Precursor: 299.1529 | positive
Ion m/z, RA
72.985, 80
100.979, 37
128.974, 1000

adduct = [M+H]+
candidate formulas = C15H23ClN2O2 (+2.7 ppm), C13H28ClO3P (-2.8 ppm), C11H16F2N8 (-3.3 ppm), C10H24Cl2N6 (+5.6 ppm), C8H20ClFN8O (+7.9 ppm); 27 CHNOPSFCl formulas within 10 ppm
formula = C15H23ClN2O2
precursor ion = C15H24ClN2O2+
fragments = 128.974 C5H2ClO2+, 100.979 C4H2ClO+, 72.985 C3H2Cl+
smiles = CC1CCCC(CCN(C)C)N1C(=O)c1ccc(Cl)o1
instrument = Bruker timsTOF Pro 2
collision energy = 60 eV
ccs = 167.8
